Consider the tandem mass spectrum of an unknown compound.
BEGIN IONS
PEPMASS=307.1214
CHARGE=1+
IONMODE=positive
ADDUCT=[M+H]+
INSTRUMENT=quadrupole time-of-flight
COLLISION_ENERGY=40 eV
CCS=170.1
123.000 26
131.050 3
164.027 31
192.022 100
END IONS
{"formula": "C16H19ClN2O2", "smiles": "Cn1c(C(=O)NCC2CCCC2O)c(Cl)c2ccccc21"}
